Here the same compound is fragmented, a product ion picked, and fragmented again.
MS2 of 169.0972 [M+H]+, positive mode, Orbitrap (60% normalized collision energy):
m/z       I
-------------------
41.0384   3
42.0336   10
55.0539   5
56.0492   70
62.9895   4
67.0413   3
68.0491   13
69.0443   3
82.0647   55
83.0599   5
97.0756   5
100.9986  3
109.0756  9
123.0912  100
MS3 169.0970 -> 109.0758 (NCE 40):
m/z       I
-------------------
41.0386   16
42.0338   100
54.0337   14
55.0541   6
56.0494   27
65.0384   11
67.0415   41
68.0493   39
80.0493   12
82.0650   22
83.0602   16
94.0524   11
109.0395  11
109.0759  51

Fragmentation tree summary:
C8H13N2O2+ -(C2H4O2)-> C6H9N2+
Write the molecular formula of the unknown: C8H12N2O2. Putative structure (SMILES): c1(C)c(CC(=O)O)c(C)nn1C.
